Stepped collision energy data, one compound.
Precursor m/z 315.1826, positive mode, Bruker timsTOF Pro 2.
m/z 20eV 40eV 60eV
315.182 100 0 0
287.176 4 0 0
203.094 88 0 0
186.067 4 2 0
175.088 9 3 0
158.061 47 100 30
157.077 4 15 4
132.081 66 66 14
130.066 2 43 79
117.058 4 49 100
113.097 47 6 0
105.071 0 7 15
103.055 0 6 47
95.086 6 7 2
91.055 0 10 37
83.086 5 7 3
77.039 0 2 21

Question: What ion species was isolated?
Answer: [M+H]+
Question: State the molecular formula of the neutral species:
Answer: C17H22N4O2
Question: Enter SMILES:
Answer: CCCC1(NC(=O)c2cn(-c3ccc(C)cc3)nn2)CCOC1
